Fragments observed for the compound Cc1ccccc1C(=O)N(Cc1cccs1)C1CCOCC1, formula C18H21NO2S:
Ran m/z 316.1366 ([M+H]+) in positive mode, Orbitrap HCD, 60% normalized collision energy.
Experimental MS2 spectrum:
- ABUNDANT [>30%]: 97.010 [C5H5S+], 135.044
- LESS ABUNDANT [5-30%]: 95.049 [C6H7O+], 119.049 [C8H7O+]
- LOW ABUNDANCE [<5%]: 53.038 [C4H5+], 79.054 [C6H7+], 91.054 [C7H7+]
